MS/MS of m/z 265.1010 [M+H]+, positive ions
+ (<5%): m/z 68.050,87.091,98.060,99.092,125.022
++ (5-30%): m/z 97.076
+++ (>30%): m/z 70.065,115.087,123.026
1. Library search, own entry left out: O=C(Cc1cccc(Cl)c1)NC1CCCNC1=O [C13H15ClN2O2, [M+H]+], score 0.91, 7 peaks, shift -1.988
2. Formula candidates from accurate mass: C13H16N2O2S (+1.8 ppm), C9H16N2O7 (-7.7 ppm), C6H16F3N4O2P (-9.7 ppm); 24 CHNOPSFCl formulas within 10 ppm
3. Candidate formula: C13H16N2O2S
4. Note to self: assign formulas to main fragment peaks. 123.026 C7H7S+, 115.087 C5H11N2O+, 97.076 C5H9N2+, 70.065 C4H8N+
5. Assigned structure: O=C(CSc1ccccc1)NC1CCCNC1=O
6. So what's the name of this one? N-(2-oxopiperidin-3-yl)-2-(phenylsulfanyl)acetamide
7. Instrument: Bruker timsTOF Pro 2
8. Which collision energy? 40 eV
9. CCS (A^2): 157.1
